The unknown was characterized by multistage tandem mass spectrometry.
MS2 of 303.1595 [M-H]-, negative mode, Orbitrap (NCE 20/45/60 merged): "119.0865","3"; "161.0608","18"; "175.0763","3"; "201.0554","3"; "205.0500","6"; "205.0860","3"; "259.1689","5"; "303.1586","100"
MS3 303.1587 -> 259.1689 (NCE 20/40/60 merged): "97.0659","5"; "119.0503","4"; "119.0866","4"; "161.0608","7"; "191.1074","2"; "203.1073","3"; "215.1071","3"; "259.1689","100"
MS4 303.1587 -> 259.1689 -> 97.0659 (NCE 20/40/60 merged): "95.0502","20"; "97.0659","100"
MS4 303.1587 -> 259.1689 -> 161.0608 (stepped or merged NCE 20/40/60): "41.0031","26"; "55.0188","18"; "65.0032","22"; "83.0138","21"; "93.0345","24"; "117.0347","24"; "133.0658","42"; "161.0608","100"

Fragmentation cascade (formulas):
C18H23O4- -(CO2)-> C17H23O2- -(C11H14O)-> C6H9O-
C18H23O4- -(CO2)-> C17H23O2- -(C7H14)-> C10H9O2-
{"formula": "C18H24O4", "class": "Benzoic acids and derivatives", "np_class": "Shikimates and Phenylpropanoids / Coumarins", "smiles": "CC=CCCC1Cc2cc(O)c(CCCC)c(O)c2C(=O)O1", "name": "(R)-7-butyl-6,8-dihydroxy-3-[(3E)-pent-3-en-1-yl]-3,4-dihydroisochromen-1-one"}
